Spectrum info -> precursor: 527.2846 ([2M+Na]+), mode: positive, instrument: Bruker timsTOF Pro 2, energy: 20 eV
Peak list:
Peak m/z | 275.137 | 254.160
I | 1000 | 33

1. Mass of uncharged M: 252.1474
2. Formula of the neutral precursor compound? C13H20N2O3
3. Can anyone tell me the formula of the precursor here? C26H40N4NaO6+
4. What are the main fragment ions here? 275.137 C13H20N2NaO3+
